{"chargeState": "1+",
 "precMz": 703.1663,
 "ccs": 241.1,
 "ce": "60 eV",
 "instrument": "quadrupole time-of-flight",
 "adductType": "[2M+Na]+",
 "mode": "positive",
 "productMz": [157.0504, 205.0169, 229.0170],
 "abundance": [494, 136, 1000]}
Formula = C18H16N2O3S
